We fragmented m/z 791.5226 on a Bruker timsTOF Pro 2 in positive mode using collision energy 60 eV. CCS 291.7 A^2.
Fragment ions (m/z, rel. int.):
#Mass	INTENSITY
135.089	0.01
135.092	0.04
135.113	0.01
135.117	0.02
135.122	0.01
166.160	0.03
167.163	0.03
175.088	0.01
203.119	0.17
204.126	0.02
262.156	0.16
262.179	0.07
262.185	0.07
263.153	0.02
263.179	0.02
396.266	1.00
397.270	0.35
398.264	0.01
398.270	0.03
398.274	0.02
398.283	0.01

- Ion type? [2M+H]+
- Neutral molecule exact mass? 395.2573
- Ion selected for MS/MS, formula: C48H67N6O4+
- MS2 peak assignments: 396.266 C24H34N3O2+, 262.179 C16H24NO2+, 262.156 C14H20N3O2+, 203.119 C12H15N2O+, 135.092 C8H11N2+
- What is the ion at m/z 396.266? C24H34N3O2+
- Candidate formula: C24H33N3O2
- Calc. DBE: 10
- Groups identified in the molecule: amide; lactam; pyridine
- Candidate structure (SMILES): CCN1C(=O)CCC(C(=O)N(C)C2C3CC4CC(C3)CC2C4)C1c1ccncc1
